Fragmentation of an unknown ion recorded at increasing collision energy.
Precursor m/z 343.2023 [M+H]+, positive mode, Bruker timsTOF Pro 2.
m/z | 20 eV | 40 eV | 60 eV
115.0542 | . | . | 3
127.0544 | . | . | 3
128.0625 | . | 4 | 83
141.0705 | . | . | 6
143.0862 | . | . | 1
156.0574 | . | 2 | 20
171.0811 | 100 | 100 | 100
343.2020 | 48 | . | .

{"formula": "C20H26N2O3", "smiles": "CC(NC(=O)N(C)Cc1ccc2cc(OC)ccc2c1)C1CCCO1"}
